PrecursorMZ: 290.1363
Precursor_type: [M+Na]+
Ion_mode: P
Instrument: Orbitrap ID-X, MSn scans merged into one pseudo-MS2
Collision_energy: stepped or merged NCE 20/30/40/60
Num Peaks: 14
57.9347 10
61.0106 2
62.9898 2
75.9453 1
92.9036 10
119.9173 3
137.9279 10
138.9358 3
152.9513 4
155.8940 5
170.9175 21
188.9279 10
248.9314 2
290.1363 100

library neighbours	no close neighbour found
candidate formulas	C14H21NO4 (+0.1 ppm), C12H23F2NOS (+0.9 ppm), C7H21N7O2S (-2.5 ppm), C8H22N5O3P (+3.9 ppm), C15H17N5 (-4.9 ppm); 7 CHNOPSFCl formulas within 5 ppm
formula	C14H21NO4
precursor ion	C14H21NNaO4+
